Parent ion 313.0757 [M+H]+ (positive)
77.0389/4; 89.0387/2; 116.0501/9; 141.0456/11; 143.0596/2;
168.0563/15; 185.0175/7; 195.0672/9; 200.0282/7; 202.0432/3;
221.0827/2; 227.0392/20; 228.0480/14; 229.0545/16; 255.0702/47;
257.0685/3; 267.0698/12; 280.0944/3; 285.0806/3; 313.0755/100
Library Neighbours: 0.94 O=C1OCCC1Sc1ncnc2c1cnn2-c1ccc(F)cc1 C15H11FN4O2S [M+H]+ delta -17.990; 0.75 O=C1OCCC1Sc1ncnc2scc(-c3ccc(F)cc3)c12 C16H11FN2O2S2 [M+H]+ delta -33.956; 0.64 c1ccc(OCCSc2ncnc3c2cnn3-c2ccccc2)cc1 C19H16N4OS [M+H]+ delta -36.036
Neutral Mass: 312.0681
Formula: C15H12N4O2S
Groups: lactone; thioether; benzene ring; pyrazole; pyrimidine
Smiles: C1(=O)OCCC1Sc1ncnc2c1cnn2-c1ccccc1
Instrument: Bruker timsTOF Pro 2
Collision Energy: 20/40/60 eV combined
Ccs: 168.4
